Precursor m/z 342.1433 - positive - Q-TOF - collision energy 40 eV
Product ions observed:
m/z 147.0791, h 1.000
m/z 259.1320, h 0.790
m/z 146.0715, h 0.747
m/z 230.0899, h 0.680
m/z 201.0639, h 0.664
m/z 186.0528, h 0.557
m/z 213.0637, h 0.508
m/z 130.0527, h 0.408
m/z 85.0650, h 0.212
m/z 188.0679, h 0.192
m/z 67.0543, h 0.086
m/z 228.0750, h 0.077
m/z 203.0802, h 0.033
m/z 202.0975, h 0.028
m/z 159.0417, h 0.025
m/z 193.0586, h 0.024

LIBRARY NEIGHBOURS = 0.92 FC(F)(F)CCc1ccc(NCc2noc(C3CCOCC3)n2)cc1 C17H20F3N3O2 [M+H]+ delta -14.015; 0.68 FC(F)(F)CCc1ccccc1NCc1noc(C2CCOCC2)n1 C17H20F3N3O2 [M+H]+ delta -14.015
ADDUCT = [M+H]+
NEUTRAL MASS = 341.1351
CANDIDATE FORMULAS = C16H18F3N3O2 (+2.7 ppm), C15H29Cl2NOS (+3.9 ppm), C9H15F4N9O (+7.2 ppm); 57 CHNOPSFCl formulas within 10 ppm
FORMULA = C16H18F3N3O2
FRAGMENTS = 230.0899 C10H11F3N3+, 228.0750 C10H9F3N3+, 188.0679 C9H9F3N+, 186.0528 C9H7F3N+, 146.0715 C8H8N3+, 130.0527 C8H6N2+, 85.0650 C5H9O+, 67.0543 C5H7+
GROUPS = aniline nitrogen, benzene ring, trifluoromethyl
SMILES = FC(F)(F)Cc1ccc(NCc2noc(C3CCOCC3)n2)cc1
NAME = N-{[5-(oxan-4-yl)-1,2,4-oxadiazol-3-yl]methyl}-4-(2,2,2-trifluoroethyl)aniline
